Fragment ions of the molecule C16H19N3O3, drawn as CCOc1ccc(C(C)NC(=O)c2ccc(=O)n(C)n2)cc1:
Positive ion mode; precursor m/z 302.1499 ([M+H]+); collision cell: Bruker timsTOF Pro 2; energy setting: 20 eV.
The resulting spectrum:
121.059: 0.04, 149.096: 0.53 <C10H13O+>, 154.063: 1.00 <C6H8N3O2+>, 164.108: 0.08 <C10H14NO+>, 180.077: 0.03 <C8H10N3O2+>, 274.116: 0.07 <C14H16N3O3+>, 302.151: 1.00 <C16H20N3O3+>
